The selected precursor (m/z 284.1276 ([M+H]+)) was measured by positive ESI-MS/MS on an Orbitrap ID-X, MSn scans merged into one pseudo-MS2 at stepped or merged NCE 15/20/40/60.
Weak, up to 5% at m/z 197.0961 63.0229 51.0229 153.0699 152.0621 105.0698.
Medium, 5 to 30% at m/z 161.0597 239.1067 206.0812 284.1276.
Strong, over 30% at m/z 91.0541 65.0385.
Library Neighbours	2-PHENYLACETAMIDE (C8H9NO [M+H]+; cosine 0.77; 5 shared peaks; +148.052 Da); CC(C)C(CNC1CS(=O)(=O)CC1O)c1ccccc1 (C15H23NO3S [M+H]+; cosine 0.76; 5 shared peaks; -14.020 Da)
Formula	C17H17NO3
Fragments	206.0812 C11H12NO3+; 161.0597 C10H9O2+; 105.0698 C8H9+; 91.0541 C7H7+; 65.0385 C5H5+; 63.0229 C5H3+; 51.0229 C4H3+
Smiles	CC1Oc2ccccc2OC1C(=O)NCc1ccccc1
